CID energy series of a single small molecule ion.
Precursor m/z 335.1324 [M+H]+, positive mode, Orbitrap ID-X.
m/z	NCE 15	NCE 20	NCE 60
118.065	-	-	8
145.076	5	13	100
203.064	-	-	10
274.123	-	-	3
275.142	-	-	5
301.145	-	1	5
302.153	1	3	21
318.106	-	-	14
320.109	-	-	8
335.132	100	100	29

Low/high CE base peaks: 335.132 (C19H19N4S+) / 145.076 (C9H9N2+).
1. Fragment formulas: 318.106 C19H16N3S+, 203.064 C11H11N2S+, 145.076 C9H9N2+
2. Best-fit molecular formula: C19H18N4S
3. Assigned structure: Cc1ccc2nc(CSc3nc4c(cc3C#N)CCCC4)[nH]c2c1
